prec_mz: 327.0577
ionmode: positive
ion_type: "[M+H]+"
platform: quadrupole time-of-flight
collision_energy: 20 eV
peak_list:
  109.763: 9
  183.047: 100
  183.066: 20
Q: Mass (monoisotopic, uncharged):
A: 326.0492
Q: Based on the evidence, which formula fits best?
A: C14H15ClN2O3S
Q: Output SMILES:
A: c1cc(S(C)(=O)=O)ccc1C(C)NC(=O)c1cc(Cl)c[nH]1
